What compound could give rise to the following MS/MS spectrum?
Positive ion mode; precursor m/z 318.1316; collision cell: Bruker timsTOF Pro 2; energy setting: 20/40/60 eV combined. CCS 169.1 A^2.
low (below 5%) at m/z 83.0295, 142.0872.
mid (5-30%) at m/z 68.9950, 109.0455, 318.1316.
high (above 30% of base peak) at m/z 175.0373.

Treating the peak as [M+H]+ leaves a neutral of 318.1316 - 1.0073 = 317.1243 Da.
formula_candidates=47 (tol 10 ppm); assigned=C15H18F3NO3; error=+1.4 ppm; rdbe=6
Interpretation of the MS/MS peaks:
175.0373 C8H6F3O+, loss of C7H13NO2
68.9950 CF3+, loss of C14H19NO3
Record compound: 6-{[4-(trifluoromethoxy)phenyl]methyl}-2,9-dioxa-6-azaspiro[4.5]decane [C15H18F3NO3] FC(F)(F)Oc1ccc(CN2CCOCC23CCOC3)cc1
